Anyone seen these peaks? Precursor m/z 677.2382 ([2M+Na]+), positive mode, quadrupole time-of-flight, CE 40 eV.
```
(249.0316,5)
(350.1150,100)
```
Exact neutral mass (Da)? 327.1253
Composition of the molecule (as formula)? C14H21N3O4S
Total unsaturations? 6
